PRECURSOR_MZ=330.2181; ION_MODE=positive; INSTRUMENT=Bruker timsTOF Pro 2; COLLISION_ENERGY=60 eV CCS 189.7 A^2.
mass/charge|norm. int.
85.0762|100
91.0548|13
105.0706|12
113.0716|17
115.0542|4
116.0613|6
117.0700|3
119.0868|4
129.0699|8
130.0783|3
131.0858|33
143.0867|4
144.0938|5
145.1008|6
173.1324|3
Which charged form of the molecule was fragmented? [M+H]+. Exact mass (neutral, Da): 329.2103. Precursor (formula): C19H28N3O2+. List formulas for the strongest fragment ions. 131.0858 C10H11+; 113.0716 C5H9N2O+; 105.0706 C8H9+; 91.0548 C7H7+; 85.0762 C4H9N2+. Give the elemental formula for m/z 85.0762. C4H9N2+. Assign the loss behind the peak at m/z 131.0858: C9H17N3O2. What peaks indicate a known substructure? 91.0548 = benzyl/tropylium. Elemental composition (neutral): C19H27N3O2. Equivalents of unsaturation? 8. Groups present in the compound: amide; lactam; tertiary amine; benzene ring; piperazine; pyrrolidine. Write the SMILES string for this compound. Cc1ccc(C2CCN(C(=O)CN3CCNC(=O)C3)C2(C)C)cc1.
